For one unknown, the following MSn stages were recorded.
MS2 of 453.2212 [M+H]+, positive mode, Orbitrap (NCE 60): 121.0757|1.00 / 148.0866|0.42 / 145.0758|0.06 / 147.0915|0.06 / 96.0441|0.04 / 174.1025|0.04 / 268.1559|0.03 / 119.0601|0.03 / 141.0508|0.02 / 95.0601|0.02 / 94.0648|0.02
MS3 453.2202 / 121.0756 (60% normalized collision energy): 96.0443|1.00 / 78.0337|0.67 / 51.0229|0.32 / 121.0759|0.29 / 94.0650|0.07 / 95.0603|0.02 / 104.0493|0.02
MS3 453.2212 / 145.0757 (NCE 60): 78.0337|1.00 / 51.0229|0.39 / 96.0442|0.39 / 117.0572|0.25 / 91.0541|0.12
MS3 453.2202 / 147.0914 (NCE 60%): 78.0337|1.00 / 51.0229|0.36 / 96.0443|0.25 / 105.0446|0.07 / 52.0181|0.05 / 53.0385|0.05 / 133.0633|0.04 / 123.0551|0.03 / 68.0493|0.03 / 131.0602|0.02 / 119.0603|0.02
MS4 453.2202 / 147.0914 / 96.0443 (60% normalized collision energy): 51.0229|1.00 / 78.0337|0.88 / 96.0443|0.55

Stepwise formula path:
C24H27F2N6O+, minus C17H18F2N4O gives C7H9N2+
C24H27F2N6O+, minus C15H18F2N4O gives C9H9N2+
C24H27F2N6O+, minus C15H16F2N4O gives C9H11N2+
- Write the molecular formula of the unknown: C24H26F2N6O
- Assigned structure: c1(N2CCN(c3cncc(C(C)NC(=O)CCc4ccc(F)c(F)c4)n3)CC2)ccccn1
